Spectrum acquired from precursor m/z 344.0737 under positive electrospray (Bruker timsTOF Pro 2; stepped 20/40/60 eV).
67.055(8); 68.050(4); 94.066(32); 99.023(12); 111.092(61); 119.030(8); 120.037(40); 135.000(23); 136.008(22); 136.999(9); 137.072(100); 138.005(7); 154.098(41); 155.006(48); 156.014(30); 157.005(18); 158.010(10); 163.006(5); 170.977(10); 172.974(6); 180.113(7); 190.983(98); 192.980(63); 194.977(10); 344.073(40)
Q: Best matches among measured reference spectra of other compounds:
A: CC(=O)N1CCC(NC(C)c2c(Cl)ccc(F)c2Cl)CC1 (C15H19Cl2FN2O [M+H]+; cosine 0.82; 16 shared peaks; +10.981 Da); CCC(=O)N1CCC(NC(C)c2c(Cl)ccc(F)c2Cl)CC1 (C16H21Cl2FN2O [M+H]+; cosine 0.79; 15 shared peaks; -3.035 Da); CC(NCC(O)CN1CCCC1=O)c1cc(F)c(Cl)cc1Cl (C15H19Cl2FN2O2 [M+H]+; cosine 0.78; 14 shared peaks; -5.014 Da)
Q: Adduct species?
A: [M+H]+
Q: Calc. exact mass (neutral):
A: 343.0654
Q: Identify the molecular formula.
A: C15H16Cl2FN3O
Q: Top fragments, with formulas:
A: 190.983 C8H6Cl2F+; 137.072 C7H9N2O+; 111.092 C6H11N2+
Q: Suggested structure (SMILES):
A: CC(NC(=O)N1CCC(C#N)CC1)c1cc(F)c(Cl)cc1Cl
Q: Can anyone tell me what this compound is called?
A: 4-cyano-N-[1-(2,4-dichloro-5-fluorophenyl)ethyl]piperidine-1-carboxamide
